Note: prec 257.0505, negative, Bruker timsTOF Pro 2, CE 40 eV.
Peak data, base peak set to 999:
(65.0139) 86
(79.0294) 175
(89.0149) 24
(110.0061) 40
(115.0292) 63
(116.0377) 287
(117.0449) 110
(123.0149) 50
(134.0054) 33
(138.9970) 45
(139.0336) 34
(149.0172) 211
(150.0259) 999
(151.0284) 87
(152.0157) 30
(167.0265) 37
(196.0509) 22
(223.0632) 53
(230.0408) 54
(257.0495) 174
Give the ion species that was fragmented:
[M-H]-
Which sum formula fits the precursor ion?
C12H9N4OS-
Peak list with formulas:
150.0259 C7H6N2S-; 149.0172 C7H5N2S-; 79.0294 C4H3N2-
Peak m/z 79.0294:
C4H3N2-
From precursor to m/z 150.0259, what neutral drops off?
C5H3N2O
Chemical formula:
C12H10N4OS
IHD?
10
Detected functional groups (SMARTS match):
amide, nitrile, thiophene
Molecular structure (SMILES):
c1nccnc1C(=O)Nc1sc(C)c(C)c1C#N
